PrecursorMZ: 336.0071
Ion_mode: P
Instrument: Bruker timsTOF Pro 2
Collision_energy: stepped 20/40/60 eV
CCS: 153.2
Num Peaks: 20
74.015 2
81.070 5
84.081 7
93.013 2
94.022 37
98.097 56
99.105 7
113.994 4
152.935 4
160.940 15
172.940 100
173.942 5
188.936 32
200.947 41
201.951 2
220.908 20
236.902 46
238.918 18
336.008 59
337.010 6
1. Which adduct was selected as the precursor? [M+H-H2O]+
2. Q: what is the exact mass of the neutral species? 353.0097
3. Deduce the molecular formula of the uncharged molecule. C12H17BrFNO3S
4. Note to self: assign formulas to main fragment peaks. 236.902 C6H3BrFO2S+; 172.940 C6H3BrF+; 98.097 C6H12N+
5. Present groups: alcohol, sulfonamide, benzene ring, aryl fluoride, aryl bromide
6. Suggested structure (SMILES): CCN(CC(C)(C)O)S(=O)(=O)c1ccc(F)cc1Br
